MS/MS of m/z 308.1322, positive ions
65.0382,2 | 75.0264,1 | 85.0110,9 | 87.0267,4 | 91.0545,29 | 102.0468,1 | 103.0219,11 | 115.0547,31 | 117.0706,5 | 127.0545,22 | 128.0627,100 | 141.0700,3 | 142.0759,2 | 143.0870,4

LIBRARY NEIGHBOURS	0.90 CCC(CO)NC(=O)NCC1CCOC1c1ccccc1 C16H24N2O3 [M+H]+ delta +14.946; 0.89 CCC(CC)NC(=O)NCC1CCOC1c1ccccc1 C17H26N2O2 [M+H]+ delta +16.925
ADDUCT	[M+H]+
NEUTRAL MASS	307.1242
FORMULA	C16H21NO3S
RDBE	7
GROUPS	amide, alcohol, thioether, benzene ring
SMILES	O=C(NCC1CCOC1c1ccccc1)C1(O)CCSC1
NAME	3-hydroxy-N-{[(2R,3S)-2-phenyloxolan-3-yl]methyl}thiolane-3-carboxamide
INSTRUMENT	Bruker timsTOF Pro 2
COLLISION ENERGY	60 eV
CCS	172.2
